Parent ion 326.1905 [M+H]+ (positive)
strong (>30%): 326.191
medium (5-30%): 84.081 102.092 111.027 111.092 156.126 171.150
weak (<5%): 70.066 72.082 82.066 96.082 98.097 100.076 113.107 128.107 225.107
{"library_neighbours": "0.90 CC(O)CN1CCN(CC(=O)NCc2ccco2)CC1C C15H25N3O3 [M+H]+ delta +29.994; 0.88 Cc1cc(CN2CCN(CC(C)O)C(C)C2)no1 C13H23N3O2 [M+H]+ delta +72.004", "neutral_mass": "325.1824", "formula": "C16H27N3O2S", "precursor_ion": "C16H28N3O2S+", "fragments": "171.150 C9H19N2O+; 156.126 C8H16N2O+; 111.092 C6H11N2+", "groups": "amide, alcohol, tertiary amine, piperazine, thiophene", "smiles": "CC(O)CN1CCN(CC(=O)NCCc2ccsc2)CC1C", "instrument": "Bruker timsTOF Pro 2", "collision_energy": "stepped 20/40/60 eV", "ccs": "176.4"}
